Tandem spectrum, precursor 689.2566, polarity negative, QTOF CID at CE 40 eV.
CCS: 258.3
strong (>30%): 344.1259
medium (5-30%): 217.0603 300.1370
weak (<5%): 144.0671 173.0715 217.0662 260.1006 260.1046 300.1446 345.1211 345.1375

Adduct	[2M-H]-
Neutral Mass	345.1325
Formula	C17H19N3O5
Precursor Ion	C34H37N6O10-
Fragments	344.1259 C17H18N3O5-, 300.1370 C16H18N3O3-
Smiles	COc1ccc(-c2n[nH]cc2C(=O)N2CCOC(CC(=O)O)C2)cc1
